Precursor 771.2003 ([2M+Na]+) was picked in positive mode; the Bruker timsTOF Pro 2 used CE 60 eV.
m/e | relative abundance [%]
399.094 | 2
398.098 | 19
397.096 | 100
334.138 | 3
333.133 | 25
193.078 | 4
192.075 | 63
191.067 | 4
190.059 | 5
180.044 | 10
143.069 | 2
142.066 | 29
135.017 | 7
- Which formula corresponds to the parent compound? C17H18N4O4S
- What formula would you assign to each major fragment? 192.075 C7H11N3NaO2+; 190.059 C7H9N3NaO2+; 135.017 C4H4N2NaO2+
- Structure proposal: Cc1nnc(C2CN(S(=O)(=O)Cc3cccc4cccnc34)CCO2)o1
